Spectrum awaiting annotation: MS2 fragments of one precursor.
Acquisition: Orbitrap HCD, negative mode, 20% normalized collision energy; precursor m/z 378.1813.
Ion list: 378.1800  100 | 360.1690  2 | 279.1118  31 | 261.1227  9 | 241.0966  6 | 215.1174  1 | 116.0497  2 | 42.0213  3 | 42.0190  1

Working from [M-H]-: M = 378.1813 + 1.0073 = 379.1886 Da.
30 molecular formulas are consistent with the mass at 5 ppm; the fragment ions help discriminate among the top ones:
C16H26N7O2P 0.0 ppm, 77%
C17H26ClN7O -0.4 ppm, 77%
C12H23F2N9O3 -1.6 ppm, 93%
C22H25N3O3 -2.7 ppm, 93%
C13H27FN7O3P -3.0 ppm, 91%
Parsimony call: C22H25N3O3 (-2.7 ppm, RDBE 12) beats C12H23F2N9O3, which covers the fragments equally but needs more heteroatom kinds.
The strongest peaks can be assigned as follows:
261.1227 C14H17N2O3-, loss of C8H7N
241.0966 C14H13N2O2-, loss of C8H11NO
The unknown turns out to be EiM08-08769; its formula is C22H25N3O3 and its SMILES is COc1ccc(CNC(=O)C(NC(=O)c2cc3ccccc3[nH]2)C(C)C)cc1.
